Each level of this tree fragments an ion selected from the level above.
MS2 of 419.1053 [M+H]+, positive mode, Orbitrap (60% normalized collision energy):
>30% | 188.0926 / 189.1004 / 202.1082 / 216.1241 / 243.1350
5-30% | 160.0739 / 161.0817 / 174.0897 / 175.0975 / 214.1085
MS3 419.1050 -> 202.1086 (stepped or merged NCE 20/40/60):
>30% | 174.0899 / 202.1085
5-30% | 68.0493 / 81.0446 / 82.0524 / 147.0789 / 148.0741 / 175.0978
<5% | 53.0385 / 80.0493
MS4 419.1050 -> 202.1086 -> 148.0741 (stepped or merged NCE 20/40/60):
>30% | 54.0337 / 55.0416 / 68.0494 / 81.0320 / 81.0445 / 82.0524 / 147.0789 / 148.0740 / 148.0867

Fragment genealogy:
C18H20ClN6O2S+ -(C8H8ClNO2S)-> C10H12N5+ -(C3H4N)-> C7H8N4+
- Anyone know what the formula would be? C18H19ClN6O2S
- Annotated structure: O=S(=O)(c1cccc(Cl)c1)N1CCN(c2cnn3c(C4CC4)nnc3c2)CC1
- Structure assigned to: 1-(3-CHLOROBENZENESULFONYL)-4-{3-CYCLOPROPYL-[1,2,4]TRIAZOLO[4,3-B]PYRIDAZIN-7-YL}PIPERAZINE
